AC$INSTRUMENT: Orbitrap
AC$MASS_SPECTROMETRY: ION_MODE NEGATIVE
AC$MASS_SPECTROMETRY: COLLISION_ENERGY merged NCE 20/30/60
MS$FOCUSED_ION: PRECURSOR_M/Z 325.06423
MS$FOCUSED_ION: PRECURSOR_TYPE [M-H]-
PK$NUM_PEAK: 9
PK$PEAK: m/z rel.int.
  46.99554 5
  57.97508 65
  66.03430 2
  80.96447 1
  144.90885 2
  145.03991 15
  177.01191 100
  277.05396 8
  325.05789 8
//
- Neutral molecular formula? C17H14N2O3S
- MS2 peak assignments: 177.01191 C8H5N2OS-, 145.03991 C8H5N2O-, 46.99554 CH3S-
- Tentative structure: Cc1ccc(O)c(C(=O)CSc2nnc(-c3ccccc3)o2)c1
